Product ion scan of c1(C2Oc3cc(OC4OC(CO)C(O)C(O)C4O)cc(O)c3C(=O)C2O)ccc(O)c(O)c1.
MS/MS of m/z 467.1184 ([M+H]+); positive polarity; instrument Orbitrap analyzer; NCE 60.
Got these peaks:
mz: 259.0595 241.0493 231.0654 213.0550 195.0284 185.0597 167.0340 161.0239 153.0181 149.0233 139.0391 123.0439 121.0282 111.0442
height: 9 11 78 16 7 6 19 6 100 99 8 61 7 9
ion: [C14H11O5+] [C14H9O4+] [C13H11O4+] [C13H9O3+] [C9H7O5+] [C12H9O2+] [C8H7O4+] [C9H5O3+] [C7H5O4+] [C8H5O3+] [C7H7O3+] [C7H7O2+] [C7H5O2+] [C6H7O2+]
